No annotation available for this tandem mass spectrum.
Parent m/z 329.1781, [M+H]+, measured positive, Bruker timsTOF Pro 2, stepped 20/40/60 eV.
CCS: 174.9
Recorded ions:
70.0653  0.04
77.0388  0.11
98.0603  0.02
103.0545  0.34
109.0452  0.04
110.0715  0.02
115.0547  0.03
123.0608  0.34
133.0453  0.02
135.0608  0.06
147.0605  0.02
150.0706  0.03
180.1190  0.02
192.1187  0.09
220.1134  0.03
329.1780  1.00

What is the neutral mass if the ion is [M+H]+? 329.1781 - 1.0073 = 328.1708 Da.
39 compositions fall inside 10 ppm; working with C18H21FN4O (+2.7 ppm; RDBE 10).
Annotated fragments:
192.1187 C12H15FN+, loss of C6H7N3O
135.0608 C9H8F+, loss of C9H14N4O
123.0608 C8H8F+, loss of C10H14N4O
109.0452 C7H6F+, loss of C11H16N4O; fluorobenzyl
103.0545 C8H7+, loss of C10H15FN4O
77.0388 C6H5+, loss of C12H17FN4O; phenyl
70.0653 C4H8N+, loss of C14H14FN3O
Fragment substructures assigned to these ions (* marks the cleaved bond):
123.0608 *CCc1cccc(F)c1
109.0452 *Cc1cccc(F)c1
103.0545 *CCc1cccc(*)c1
77.0388 *c1cccc(*)c1
Result: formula C18H21FN4O, SMILES O=C(Cn1cc(C2CC2)nn1)N(CCc1cccc(F)c1)C1CC1
